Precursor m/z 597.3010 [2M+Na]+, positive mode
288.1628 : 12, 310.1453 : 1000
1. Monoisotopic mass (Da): 287.1555
2. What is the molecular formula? C14H25NO3S
3. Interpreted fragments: 310.1453 C14H25NNaO3S+
4. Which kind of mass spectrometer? Bruker timsTOF Pro 2
5. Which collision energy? 20 eV
6. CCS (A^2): 244.9
